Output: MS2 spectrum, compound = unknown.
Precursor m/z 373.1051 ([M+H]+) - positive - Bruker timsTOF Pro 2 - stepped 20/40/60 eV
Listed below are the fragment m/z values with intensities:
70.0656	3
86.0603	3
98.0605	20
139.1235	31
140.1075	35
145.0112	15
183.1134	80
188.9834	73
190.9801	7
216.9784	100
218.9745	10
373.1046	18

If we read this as [M+H]+, the neutral should be 373.1051 - 1.0073 = 372.0978 Da.
Q: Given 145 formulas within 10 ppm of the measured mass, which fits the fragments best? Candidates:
C16H21FN2O3S2 +0.2 ppm, 71%
C12H17F4N4O3P +1.0 ppm, 69%
C15H17FN2O8 +2.5 ppm, 91%
C19H20N2O2S2 +3.2 ppm, 95%
C19H20N2O2S2 (+3.2 ppm, RDBE 11) gives the best fit to the product ions.
Can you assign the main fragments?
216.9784 C11H5OS2+, loss of C8H16N2O
188.9834 C10H5S2+, loss of C9H16N2O2
183.1134 C9H15N2O2+, loss of C10H6S2
140.1075 C8H14NO+, loss of C11H7NOS2
139.1235 C8H15N2+, loss of C11H6O2S2
98.0605 C5H8NO+, loss of C14H13NOS2
Annotated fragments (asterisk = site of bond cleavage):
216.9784 *C(=O)c1cc2sc3ccccc3c2s1
188.9834 *c1cc2sc3ccccc3c2s1
183.1134 *C(=O)NCC(C)CN1CCCC1=O
140.1075 *CC(C)CN1CCCC1=O
Solution: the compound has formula C19H20N2O2S2 and SMILES CC(CNC(=O)c1cc2sc3ccccc3c2s1)CN1CCCC1=O.
